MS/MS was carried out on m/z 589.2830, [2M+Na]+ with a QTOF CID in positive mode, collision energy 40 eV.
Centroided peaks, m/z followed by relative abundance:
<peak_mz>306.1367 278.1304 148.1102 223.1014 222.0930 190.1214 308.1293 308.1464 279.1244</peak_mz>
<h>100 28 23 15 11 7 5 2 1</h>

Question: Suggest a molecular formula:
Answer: C12H21N5OS
Question: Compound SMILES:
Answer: CCN(C(=O)CSc1nnnn1C)C1CCCCC1
Question: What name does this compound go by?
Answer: N-cyclohexyl-N-ethyl-2-[(1-methyl-1H-1,2,3,4-tetrazol-5-yl)sulfanyl]acetamide
